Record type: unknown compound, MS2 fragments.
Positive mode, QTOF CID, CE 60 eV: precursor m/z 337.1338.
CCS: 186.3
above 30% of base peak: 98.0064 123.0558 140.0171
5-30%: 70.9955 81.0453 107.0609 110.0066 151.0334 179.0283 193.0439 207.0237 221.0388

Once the [M+H]+ adduct is accounted for, M = 337.1338 - 1.0073 = 336.1265 Da.
Within 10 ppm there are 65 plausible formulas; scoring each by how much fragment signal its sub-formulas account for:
C12H21FN4O4S -0.7 ppm, 80%
C15H20N4O3S +2.7 ppm, 100%
C10H21ClN8OS +5.3 ppm, 88%
C9H21N8O2PS +5.8 ppm, 98%
Tie-break: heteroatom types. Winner C15H20N4O3S (+2.7 ppm, RDBE 8); runner-up C9H21N8O2PS needs more element kinds.
Major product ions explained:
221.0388 C10H9N2O2S+, loss of C5H12N2O
193.0439 C9H9N2OS+, loss of C6H12N2O2
179.0283 C8H7N2OS+, loss of C7H14N2O2
151.0334 C7H7N2S+, loss of C8H14N2O3
140.0171 C6H6NOS+, loss of C9H15N3O2
123.0558 C6H7N2O+, loss of C9H14N2O2S
110.0066 C5H4NS+, loss of C10H17N3O3
98.0064 C4H4NS+, loss of C11H17N3O3
81.0453 C4H5N2+, loss of C11H16N2O3S
Substructures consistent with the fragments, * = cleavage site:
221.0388 *C(=O)c1sc(-c2c(C)noc2C)nc1C
193.0439 *c1sc(-c2c(C)noc2C)nc1C
98.0064 *c1nc(C)c(*)s1
We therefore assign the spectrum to CCN(C)C(=O)CNC(=O)c1sc(-c2c(C)noc2C)nc1C, a compound of formula C15H20N4O3S.
